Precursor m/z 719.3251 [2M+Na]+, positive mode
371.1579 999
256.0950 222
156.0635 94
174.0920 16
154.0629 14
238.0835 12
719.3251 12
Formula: C18H24N2O5. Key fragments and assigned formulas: 371.1579 C18H24N2NaO5+; 256.0950 C13H15NNaO3+; 156.0635 C5H11NNaO3+. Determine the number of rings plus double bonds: 8. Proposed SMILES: COCCN(CC(=O)O)C(=O)CC1c2ccccc2CCN1C(C)=O. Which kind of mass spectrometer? Bruker timsTOF Pro 2. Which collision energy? stepped 20/40/60 eV. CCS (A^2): 263.6.
